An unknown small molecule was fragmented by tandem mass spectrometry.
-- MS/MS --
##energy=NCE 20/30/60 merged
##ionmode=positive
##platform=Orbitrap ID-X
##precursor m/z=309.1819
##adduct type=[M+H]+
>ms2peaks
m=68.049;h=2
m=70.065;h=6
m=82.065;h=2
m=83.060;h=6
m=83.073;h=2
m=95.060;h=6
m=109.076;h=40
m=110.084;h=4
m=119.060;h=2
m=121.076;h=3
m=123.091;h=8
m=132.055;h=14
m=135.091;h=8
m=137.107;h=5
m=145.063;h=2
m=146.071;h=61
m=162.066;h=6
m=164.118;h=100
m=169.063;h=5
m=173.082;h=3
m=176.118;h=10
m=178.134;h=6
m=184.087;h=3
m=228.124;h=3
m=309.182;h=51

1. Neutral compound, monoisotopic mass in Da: 308.1749
2. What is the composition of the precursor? C17H21N6+
3. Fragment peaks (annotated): 176.118 C10H14N3+, 164.118 C9H14N3+, 146.071 C8H8N3+, 132.055 C7H6N3+, 109.076 C6H9N2+
4. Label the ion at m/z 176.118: C10H14N3+
5. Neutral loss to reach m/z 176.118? C7H7N3
6. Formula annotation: C17H20N6
7. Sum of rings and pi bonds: 11
8. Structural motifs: tertiary amine, pyridine, piperidine, imidazole
9. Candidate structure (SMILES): Cn1cncc1C1CCN(Cc2ccnc3nccnc23)CC1
